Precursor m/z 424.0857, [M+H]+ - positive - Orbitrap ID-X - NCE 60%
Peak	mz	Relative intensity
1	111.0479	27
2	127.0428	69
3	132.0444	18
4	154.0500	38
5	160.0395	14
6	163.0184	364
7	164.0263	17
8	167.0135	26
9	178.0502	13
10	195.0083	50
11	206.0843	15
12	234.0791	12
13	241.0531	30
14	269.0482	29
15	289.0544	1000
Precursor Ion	C22H16ClFN3O3+
Fragments	289.0544 C15H11ClFN2O+
Formula	C22H15ClFN3O3
Rdbe	16
Groups	amide, benzene ring, pyridine, aryl fluoride, aryl chloride
Smiles	Cc1ccc(C(=O)Nc2ccc(Oc3ccnc4cc(Cl)ccc34)c(F)c2)c(=O)[nH]1
